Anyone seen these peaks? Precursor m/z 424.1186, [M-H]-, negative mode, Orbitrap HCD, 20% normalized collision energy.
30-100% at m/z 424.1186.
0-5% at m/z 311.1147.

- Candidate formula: C21H20ClN5O3
- Rings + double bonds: 14
- Contained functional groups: amide, benzene ring, pyridine, piperidine, aryl chloride
- Proposed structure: O=C(NCC1CCCN(C(=O)c2n[nH]c3ccccc3c2=O)C1)c1ccncc1Cl
